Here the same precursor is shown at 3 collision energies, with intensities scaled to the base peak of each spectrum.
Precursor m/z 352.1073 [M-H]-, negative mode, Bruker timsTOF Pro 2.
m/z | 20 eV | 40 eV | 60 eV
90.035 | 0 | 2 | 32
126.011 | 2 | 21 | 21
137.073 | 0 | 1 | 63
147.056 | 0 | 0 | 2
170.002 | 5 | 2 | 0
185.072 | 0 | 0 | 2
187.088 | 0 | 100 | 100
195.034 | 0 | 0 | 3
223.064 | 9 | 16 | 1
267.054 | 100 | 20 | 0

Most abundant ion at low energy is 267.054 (C12H12ClN2O3-); at high energy it is 187.088 (C11H11N2O-).
FRAGMENTS: 267.054 C12H12ClN2O3-; 223.064 C11H12ClN2O-; 187.088 C11H11N2O-; 126.011 C6H5ClN-; 90.035 C6H4N-
FORMULA: C16H20ClN3O4
SMILES: CC(C)NC(=O)N1CCCC1C(=O)Nc1ccc(Cl)c(C(=O)O)c1
NAME: 2-chloro-5-[(2S)-1-[(propan-2-yl)carbamoyl]pyrrolidine-2-amido]benzoic acid
